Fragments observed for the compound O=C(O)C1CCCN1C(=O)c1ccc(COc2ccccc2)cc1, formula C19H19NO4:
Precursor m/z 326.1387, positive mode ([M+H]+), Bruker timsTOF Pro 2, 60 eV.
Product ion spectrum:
[118.042 / 27, 90.047 / 100, 89.039 / 31]
CCS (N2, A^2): 184.6
